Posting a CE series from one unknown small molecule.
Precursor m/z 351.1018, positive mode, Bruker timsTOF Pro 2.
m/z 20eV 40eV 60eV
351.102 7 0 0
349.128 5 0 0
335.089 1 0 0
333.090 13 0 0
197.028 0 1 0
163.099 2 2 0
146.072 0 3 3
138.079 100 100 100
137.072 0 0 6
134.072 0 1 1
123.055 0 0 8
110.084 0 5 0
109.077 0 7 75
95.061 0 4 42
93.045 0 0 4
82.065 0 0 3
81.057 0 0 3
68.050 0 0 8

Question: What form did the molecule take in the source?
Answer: [M+H]+
Question: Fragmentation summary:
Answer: 333.090 C16H17N2O4S+, 138.079 C7H10N2O+, 109.077 C6H9N2+, 95.061 C5H7N2+
Question: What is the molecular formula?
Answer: C16H18N2O5S
Question: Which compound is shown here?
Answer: 5-[(1,4-dimethyl-2-oxo-1,2-dihydropyridin-3-yl)sulfamoyl]-2,3-dimethylbenzoic acid
Question: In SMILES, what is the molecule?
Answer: Cc1cc(S(=O)(=O)Nc2c(C)ccn(C)c2=O)cc(C(=O)O)c1C
